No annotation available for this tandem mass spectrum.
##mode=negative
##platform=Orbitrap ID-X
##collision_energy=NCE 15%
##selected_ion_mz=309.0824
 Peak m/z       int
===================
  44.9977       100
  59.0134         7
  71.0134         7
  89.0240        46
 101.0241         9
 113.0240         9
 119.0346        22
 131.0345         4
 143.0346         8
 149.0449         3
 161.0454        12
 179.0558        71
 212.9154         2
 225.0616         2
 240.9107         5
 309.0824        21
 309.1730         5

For [M+HCOO]- the neutral molecule weighs 309.0824 - 44.9982 = 264.0842.
Only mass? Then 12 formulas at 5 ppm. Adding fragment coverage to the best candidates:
C10H16O8 -1.2 ppm, 98%
C9H11F3N4O2 +3.0 ppm, 98%
C11H17FO4S +3.9 ppm, 97%
C11H20O3S2 -4.5 ppm, 98%
Result: C10H16O8 (-1.2 ppm, RDBE 3). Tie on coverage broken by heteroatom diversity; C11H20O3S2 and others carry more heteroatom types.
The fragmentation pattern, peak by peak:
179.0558 C6H11O6-, loss of C5H6O4
161.0454 C6H9O5-, loss of C5H8O5
119.0346 C4H7O4-, loss of C7H10O6
113.0240 C5H5O3-, loss of C6H12O7; hexuronic-acid or hexose ring fragment
101.0241 C4H5O3-, loss of C7H12O7
89.0240 C3H5O3-, loss of C8H12O7
44.9977 CHO2-, loss of C10H16O8
Give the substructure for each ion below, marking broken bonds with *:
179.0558 *OC1OC(CO)C(O)C(O)C1O
161.0454 *C1OC(CO)C(O)C(O)C1O
119.0346 *OC(CO)C(O)C(*)O
113.0240 *C(*)OC1COC(=O)C1
Usual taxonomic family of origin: Orchidaceae
Hit: Kinsenoside, C10H16O8, C1(O)C(OC2COC(=O)C2)OC(CO)C(O)C1O
